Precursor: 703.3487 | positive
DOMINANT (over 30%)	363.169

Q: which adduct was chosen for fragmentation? [2M+Na]+
Determine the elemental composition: C20H24N2O3
What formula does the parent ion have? C40H48N4NaO6+
MS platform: Bruker timsTOF Pro 2
Energy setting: 20 eV
Collision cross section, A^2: 259.6
